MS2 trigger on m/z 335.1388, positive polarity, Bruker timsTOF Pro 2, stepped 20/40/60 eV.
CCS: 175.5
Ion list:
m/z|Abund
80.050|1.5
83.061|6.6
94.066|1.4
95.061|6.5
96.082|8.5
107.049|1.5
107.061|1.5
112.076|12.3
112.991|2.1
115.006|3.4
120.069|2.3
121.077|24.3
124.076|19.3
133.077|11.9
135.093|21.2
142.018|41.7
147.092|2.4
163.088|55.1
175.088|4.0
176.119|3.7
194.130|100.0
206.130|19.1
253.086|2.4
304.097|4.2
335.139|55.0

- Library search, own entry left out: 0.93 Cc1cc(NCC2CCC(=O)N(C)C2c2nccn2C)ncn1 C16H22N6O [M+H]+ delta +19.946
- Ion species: [M+H]+
- Which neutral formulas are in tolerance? C15H19ClN6O (+1.9 ppm), C10H21F3N4O3S (+8.6 ppm), C14H26ClF3OS (-8.9 ppm); 64 CHNOPSFCl formulas within 10 ppm
- MolecularFormula: C15H19ClN6O
- Product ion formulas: 194.130 C10H16N3O+; 142.018 C5H5ClN3+; 121.077 C7H9N2+
- functional_groups: lactam; imidazole; pyrimidine; aryl chloride
- Structural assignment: CN1C(=O)CCC(CNc2ncc(Cl)cn2)C1c1nccn1C
